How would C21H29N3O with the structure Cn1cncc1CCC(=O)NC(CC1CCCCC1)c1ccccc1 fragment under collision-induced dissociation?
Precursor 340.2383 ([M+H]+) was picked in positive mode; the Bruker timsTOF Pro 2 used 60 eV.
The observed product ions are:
Dominant [over 30%]: 109.0762 [C6H9N2+] 95.0605 [C5H7N2+] 91.0542 [C7H7+] | Intermediate [5 to 30%]: 154.0979 [C7H12N3O+] 137.0715 [C7H9N2O+] 105.0701 [C8H9+] | Minor [up to 5%]: 83.0855 [C6H11+] 83.0601 [C4H7N2+] 81.0446 [C4H5N2+] 68.0495
